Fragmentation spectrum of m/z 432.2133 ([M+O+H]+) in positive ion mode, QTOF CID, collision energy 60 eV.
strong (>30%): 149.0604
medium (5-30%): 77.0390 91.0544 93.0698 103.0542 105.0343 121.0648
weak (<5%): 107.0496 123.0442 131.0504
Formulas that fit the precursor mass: C22H29N3O5 (+0.9 ppm), C18H25N9O3 (+7.4 ppm), C18H39FNO2PS2 (-7.9 ppm), C25H31ClFNO (+7.9 ppm), C18H39ClNO3PS (+8.3 ppm); 87 CHNOPSFCl formulas within 10 ppm. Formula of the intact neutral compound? C22H29N3O5. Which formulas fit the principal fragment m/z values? 149.0604 C9H9O2+; 105.0343 C7H5O+; 77.0390 C6H5+. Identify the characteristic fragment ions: 91.0544 = benzyl/tropylium, 77.0390 = phenyl. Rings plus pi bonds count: 10. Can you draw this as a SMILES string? CCOC1(c2nc(C3CCCO3)no2)CCN(Cc2cccc3c2OCCO3)CC1.
